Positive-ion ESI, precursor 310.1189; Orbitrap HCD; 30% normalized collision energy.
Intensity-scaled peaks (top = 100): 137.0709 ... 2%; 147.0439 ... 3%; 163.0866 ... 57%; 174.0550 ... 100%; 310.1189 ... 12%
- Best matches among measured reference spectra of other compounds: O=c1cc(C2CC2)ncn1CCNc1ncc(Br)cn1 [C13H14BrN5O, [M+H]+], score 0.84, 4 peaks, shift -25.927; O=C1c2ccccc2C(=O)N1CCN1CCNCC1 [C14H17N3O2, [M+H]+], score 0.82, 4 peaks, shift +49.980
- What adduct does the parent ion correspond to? [M+H]+
- Neutral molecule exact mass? 309.1113
- Determine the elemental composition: C17H15N3O3
- Write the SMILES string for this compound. O=C1c2ccccc2C(=O)N1CCn1nc(C2CC2)ccc1=O
